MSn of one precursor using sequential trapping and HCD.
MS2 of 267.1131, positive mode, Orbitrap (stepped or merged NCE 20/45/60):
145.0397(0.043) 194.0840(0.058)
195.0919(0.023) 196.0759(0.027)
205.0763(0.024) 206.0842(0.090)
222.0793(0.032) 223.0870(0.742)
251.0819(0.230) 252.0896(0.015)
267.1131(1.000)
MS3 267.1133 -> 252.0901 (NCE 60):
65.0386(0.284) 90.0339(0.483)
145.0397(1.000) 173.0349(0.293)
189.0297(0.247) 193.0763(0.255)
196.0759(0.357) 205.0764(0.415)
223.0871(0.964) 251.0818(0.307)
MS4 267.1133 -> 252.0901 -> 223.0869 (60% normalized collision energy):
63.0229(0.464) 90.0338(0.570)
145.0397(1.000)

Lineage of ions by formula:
C16H15N2O2+ -(CH3)-> C15H12N2O2+ -(CHO)-> C14H11N2O+
Question: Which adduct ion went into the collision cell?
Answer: [M+H]+
Question: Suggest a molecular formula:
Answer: C16H14N2O2
Question: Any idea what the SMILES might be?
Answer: c12cc(OC)c(OC)cc1ncc(-c1ccccc1)n2
